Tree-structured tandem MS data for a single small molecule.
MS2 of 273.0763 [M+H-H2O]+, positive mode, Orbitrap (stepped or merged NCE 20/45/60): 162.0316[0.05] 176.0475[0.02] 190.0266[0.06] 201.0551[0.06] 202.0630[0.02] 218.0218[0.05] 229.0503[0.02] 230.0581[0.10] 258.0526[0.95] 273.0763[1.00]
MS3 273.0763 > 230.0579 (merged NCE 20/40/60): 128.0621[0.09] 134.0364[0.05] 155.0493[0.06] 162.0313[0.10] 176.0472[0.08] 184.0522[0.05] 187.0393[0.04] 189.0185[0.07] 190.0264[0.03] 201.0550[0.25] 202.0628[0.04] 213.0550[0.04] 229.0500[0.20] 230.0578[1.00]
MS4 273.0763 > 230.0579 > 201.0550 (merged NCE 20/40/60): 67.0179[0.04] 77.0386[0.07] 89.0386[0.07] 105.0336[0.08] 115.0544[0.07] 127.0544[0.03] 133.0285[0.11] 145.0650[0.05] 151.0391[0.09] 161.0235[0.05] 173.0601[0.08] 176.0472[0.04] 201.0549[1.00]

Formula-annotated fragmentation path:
C15H13O5+ -(C2H3O)-> C13H10O4+ -(CHO)-> C12H9O3+
formula	C15H14O6
class	Naphthopyrans / Naphthopyranones
np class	Polyketides / Naphthalenes / Naphthalenes and derivatives
smiles	COc1cc(O)cc2cc3c(c(O)c12)C(=O)CC(C)(O)O3
name	O8-Demethylfonsecin B
